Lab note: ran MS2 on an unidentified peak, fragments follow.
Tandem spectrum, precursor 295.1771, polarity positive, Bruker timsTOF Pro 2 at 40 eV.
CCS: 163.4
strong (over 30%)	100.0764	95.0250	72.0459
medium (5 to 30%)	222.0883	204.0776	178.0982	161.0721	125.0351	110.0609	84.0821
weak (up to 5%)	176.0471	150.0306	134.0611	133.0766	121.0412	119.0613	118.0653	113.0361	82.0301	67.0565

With [M+H]+ as the ion type, we get M = 295.1771 - 1.0073 = 294.1698.
Entry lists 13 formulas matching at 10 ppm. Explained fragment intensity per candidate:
C14H22N4O3 +2.2 ppm, 90%
C12H27N2O4P -3.5 ppm, 67%
C8H23N8O2P +5.7 ppm, 74%
Final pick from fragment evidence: C14H22N4O3, at +2.2 ppm, RDBE 6.
Main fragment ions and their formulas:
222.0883 C10H12N3O3+, loss of diethylamine (C4H11N)
204.0776 C10H10N3O2+, loss of C4H13NO
100.0764 C5H10NO+, loss of C9H13N3O2
95.0250 C4H3N2O+, loss of C10H20N2O2
72.0459 C3H6NO+, loss of C11H17N3O2
Structural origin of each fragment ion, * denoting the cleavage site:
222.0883 *C(=O)N1CCC(n2ccc(C(=O)O)n2)CC1
204.0776 *C(=O)c1ccn(C2CCN(C(*)=O)CC2)n1
100.0764 *C(=O)N(CC)CC
95.0250 *C(=O)c1ccn(*)n1
What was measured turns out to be CCN(CC)C(=O)N1CCC(n2ccc(C(=O)O)n2)CC1, i.e. C14H22N4O3.
